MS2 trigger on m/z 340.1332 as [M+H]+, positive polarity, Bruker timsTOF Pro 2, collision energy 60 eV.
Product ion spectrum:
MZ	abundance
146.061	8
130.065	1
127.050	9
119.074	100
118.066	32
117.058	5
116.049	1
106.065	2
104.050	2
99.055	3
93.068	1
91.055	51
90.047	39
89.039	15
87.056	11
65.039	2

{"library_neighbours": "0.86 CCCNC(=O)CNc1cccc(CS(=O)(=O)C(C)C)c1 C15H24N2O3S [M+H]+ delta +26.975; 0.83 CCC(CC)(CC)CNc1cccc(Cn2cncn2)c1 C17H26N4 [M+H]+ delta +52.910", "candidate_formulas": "C15H21N3O4S (+1.9 ppm), C10H22ClN7O2S (+4.4 ppm), C12H22F5NO2S (-9.5 ppm); 59 CHNOPSFCl formulas within 10 ppm", "formula": "C15H21N3O4S", "groups": "amide, imide, sulfone, aniline nitrogen, urea, benzene ring", "smiles": "CC(C)S(=O)(=O)Cc1cccc(NCC(=O)N2CCNC2=O)c1"}
